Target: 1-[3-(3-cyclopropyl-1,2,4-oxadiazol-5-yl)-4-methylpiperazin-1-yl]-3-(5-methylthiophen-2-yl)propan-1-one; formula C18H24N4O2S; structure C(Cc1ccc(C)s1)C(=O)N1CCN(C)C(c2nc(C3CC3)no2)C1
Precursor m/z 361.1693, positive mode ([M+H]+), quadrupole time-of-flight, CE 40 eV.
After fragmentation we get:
idx mz Intensity annotation
1 70.066 0.06 C4H8N+
2 98.084 0.26 C5H10N2+
3 99.092 1.00 C5H11N2+
4 111.026 0.37 C6H7S+
5 140.096 0.09 C7H12N2O+
6 251.122 0.07 C13H19N2OS+
